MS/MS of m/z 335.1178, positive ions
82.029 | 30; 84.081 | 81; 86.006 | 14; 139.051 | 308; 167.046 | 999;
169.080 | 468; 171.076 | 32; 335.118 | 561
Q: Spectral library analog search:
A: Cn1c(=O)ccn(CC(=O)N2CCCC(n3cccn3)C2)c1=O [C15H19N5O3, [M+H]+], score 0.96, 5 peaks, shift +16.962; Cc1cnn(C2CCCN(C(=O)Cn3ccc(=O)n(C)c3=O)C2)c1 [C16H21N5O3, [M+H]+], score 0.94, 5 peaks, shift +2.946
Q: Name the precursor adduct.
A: [M+H]+
Q: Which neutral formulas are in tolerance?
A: C9H24Cl2N6OS (-1.2 ppm), C15H18N4O3S (+1.7 ppm), C13H15FN8S (-5.7 ppm), C11H14N10OS (+9.7 ppm); 78 CHNOPSFCl formulas within 10 ppm
Q: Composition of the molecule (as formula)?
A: C15H18N4O3S
Q: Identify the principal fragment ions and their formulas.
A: 169.080 C8H13N2S+, 167.046 C7H7N2O3+, 139.051 C6H7N2O2+
Q: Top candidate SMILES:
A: Cn1c(=O)ccn(CC(=O)N2CCCCC2c2nccs2)c1=O
Q: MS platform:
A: Bruker timsTOF Pro 2
Q: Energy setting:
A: 20 eV
Q: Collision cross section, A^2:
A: 171.1
